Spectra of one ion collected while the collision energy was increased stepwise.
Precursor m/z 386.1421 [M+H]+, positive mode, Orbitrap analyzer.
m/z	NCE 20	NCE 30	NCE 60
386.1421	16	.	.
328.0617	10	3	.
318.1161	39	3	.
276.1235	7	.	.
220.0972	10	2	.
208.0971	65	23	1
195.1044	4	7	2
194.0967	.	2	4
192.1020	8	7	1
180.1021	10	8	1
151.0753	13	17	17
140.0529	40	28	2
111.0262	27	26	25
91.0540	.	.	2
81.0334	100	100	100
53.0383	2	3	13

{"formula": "C21H23NO4S", "smiles": "COc1ccc(CC(=O)N(CCc2cccs2)Cc2ccco2)cc1OC"}
